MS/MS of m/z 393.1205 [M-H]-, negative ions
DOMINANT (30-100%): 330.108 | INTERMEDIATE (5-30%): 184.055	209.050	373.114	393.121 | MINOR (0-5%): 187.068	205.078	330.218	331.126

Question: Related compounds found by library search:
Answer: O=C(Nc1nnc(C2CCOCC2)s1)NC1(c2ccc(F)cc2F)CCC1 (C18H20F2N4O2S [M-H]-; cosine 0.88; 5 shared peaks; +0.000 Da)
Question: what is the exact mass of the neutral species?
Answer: 394.1275
Question: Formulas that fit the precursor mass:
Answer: C18H20F2N4O2S (+0.7 ppm), C17H27FO5S2 (-1.6 ppm), C23H23ClN2S (+1.8 ppm), C16H22N6O2S2 (+8.1 ppm), C17H22N4O5S (-8.4 ppm); 161 CHNOPSFCl formulas within 10 ppm
Question: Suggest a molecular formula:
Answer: C18H20F2N4O2S
Question: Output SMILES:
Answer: c1(F)cccc(F)c1C1(NC(=O)Nc2nnc(C3CCOCC3)s2)CCC1
Question: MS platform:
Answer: Bruker timsTOF Pro 2
Question: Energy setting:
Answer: 20 eV
Question: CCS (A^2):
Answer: 197.9
